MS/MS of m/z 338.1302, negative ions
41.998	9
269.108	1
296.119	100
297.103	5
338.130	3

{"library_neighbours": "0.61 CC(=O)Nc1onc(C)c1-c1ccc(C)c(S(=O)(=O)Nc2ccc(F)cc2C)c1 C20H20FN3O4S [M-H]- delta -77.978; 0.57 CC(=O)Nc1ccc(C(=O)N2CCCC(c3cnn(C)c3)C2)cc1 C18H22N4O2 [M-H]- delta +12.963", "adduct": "[M-H]-", "formula": "C22H17N3O", "fragments": "296.119 C20H14N3-, 41.998 CNO-", "groups": "amide; benzene ring", "smiles": "CC(=O)Nc1ccc2nc(-c3ccccc3)c(-c3ccccc3)nc2c1", "instrument": "Orbitrap ID-X", "collision_energy": "NCE 60"}
